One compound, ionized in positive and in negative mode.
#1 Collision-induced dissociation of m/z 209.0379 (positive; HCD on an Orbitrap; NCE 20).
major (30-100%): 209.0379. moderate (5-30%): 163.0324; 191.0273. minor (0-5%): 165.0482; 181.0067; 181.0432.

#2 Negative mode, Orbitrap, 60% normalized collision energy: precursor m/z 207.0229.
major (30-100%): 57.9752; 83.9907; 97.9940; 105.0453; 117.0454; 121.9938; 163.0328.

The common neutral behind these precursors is 208.0306 from 209.0379 as [M+H]+, 208.0302 from 207.0229 as [M-H]-.
formula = C9H8N2O2S
fragments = from the [M-H]- precursor, 163.0328 C8H7N2S-; 121.9938 C5H2N2S-
name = 6-cyclopropylimidazo[2,1-b][1,3]thiazole-5-carboxylic acid
smiles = C(=O)(O)c1c(C2CC2)nc2sccn12
